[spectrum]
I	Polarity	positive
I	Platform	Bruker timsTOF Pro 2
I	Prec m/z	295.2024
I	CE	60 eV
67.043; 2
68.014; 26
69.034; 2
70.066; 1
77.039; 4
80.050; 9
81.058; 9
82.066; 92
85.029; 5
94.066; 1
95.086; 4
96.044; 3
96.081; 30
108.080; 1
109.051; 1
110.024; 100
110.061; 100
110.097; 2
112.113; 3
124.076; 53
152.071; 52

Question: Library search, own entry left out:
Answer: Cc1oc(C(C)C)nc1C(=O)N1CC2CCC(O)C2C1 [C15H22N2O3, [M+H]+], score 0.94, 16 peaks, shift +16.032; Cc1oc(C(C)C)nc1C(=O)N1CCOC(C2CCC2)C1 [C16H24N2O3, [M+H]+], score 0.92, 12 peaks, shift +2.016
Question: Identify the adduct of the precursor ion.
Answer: [M+H]+
Question: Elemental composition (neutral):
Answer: C16H26N2O3
Question: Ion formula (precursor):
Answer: C16H27N2O3+
Question: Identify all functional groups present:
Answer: amide, methoxy, piperidine
Question: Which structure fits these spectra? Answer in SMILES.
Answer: COC1CCN(C(=O)c2nc(C(C)C)oc2C)CC1(C)C
